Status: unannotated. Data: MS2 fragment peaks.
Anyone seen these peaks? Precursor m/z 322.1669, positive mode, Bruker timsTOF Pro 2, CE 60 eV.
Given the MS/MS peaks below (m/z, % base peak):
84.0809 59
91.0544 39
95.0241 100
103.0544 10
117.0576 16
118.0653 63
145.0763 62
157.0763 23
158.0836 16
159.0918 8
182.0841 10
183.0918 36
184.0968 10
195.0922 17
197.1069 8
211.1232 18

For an [M+H]+ ion, the uncharged species has mass 322.1669 - 1.0073 = 321.1596 Da.
Exam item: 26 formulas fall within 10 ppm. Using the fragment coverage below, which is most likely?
C15H20FN5O2 -1.5 ppm, 97%
C18H19N5O +2.1 ppm, 98%
C16H24N3O2P -3.1 ppm, 95%
C17H24ClN3O -3.6 ppm, 80%
C15H23N5OS -8.4 ppm, 95%
Formula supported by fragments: C18H19N5O, +2.1 ppm, RDBE 12.
Fragments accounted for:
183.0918 C12H11N2+, loss of C6H9N3O
145.0763 C9H9N2+, loss of C9H11N3O
118.0653 C8H8N+, loss of C10H12N4O
95.0241 C4H3N2O+, loss of C14H17N3
84.0809 C5H10N+, loss of C13H10N4O; tetrahydropyridinium (piperidine type)
Identified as O=C(c1cn[nH]c1)N1CCCCC1c1nc(-c2ccccc2)c[nH]1 (molecular formula C18H19N5O).
